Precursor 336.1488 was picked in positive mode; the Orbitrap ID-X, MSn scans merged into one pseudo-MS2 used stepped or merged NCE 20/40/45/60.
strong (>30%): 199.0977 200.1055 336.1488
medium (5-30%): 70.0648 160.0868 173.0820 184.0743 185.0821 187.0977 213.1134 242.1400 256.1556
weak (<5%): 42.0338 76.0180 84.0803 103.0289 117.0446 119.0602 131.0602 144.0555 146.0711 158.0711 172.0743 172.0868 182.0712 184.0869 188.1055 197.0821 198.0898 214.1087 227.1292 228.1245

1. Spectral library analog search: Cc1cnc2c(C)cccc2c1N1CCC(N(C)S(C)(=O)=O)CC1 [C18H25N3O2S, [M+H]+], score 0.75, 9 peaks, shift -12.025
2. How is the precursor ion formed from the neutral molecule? [M+H]+
3. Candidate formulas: C15H21N5O2S (-0.2 ppm), C23H17N3 (-2.2 ppm), C10H24F3N5S2 (-3.0 ppm), C12H19F2N5O4 (+3.0 ppm), C12H22FN5O3S (-3.6 ppm); 23 CHNOPSFCl formulas within 5 ppm
4. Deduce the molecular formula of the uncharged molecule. C15H21N5O2S
5. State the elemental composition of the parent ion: C15H22N5O2S+
6. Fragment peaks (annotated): 256.1556 C14H18N5+, 242.1400 C13H16N5+, 200.1055 C11H12N4+, 199.0977 C11H11N4+, 187.0977 C10H11N4+
7. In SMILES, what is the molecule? Cc1nc(N2CCC(N(C)S(C)(=O)=O)CC2)c2ccncc2n1
8. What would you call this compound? N-methyl-N-(1-{2-methylpyrido[3,4-d]pyrimidin-4-yl}piperidin-4-yl)methanesulfonamide
